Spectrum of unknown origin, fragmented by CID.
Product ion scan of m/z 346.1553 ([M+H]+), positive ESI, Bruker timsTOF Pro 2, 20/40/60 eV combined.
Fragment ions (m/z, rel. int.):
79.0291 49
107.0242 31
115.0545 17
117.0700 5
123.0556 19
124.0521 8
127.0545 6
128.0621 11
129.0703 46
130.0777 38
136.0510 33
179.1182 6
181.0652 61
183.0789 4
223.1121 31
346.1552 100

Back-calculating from [M+H]+, 346.1553 - 1.0073 yields a neutral mass of 345.1480 Da.
A 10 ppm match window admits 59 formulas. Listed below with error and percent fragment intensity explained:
C12H21FN7O2P +0.5 ppm, 100%
C21H19N3O2 +0.9 ppm, 100%
C11H17F2N9O2 +2.0 ppm, 100%
C18H20FN3O3 -2.5 ppm, 100%
Parsimony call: C21H19N3O2 (+0.9 ppm, RDBE 14) beats C11H17F2N9O2, which covers the fragments equally but needs more heteroatom kinds.
Explaining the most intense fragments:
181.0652 C13H9O+, loss of C8H11N3O
136.0510 C6H6N3O+, loss of C15H14O
130.0777 C10H10+, loss of C11H10N3O2
129.0703 C10H9+, loss of C11H11N3O2
79.0291 C4H3N2+, loss of C17H17NO2
The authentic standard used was 2-[3-(3-phenoxyphenyl)pyrrolidine-1-carbonyl]pyrazine, C21H19N3O2, SMILES O=C(c1cnccn1)N1CCC(c2cccc(Oc3ccccc3)c2)C1.
